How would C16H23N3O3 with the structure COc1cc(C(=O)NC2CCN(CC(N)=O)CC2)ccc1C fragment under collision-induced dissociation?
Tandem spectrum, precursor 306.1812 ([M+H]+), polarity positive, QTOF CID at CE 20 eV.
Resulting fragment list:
up to 5% at m/z 96.081 [C6H10N+]	232.133 [C14H18NO2+].
5 to 30% at m/z 261.160 [C15H21N2O2+]	141.103 [C7H13N2O+]	218.117 [C13H16NO2+].
over 30% at m/z 306.182 [C16H24N3O3+]	149.060 [C9H9O2+].
Collision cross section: 178.5
